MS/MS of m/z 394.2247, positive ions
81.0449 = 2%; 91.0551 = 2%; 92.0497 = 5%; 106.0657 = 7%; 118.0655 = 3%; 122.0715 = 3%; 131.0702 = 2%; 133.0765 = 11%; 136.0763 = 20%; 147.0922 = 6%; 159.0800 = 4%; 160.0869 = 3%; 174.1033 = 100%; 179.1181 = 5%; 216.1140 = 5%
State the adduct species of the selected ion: [M+H]+. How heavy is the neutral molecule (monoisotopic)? 393.2165. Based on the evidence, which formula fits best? C22H27N5O2. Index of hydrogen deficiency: 12. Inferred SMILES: Cc1cc2nc(C)c(CCC(=O)N3CCN(c4ccccc4O)CC3)c(C)n2n1. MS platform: Bruker timsTOF Pro 2. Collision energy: 60 eV. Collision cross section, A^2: 198.7.
